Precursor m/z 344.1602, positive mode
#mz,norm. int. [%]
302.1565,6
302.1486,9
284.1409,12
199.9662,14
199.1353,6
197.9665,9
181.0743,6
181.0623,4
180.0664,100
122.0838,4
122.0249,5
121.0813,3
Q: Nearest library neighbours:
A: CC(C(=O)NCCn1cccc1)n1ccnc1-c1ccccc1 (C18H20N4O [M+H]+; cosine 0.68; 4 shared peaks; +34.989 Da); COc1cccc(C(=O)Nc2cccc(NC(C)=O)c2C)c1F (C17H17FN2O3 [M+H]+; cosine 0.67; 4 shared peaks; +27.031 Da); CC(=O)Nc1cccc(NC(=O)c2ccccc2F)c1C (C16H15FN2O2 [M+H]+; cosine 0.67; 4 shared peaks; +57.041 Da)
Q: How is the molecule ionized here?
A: [M+H]+
Q: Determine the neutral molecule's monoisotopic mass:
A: 343.1532
Q: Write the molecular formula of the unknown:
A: C18H21N3O4
Q: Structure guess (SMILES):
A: c1c(C(=O)Nc2ccccc2N(C)C(C)=O)ccc(=O)n1CCOC
Q: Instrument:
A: Bruker timsTOF Pro 2
Q: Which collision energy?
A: 20 eV
Q: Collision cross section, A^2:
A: 182.7
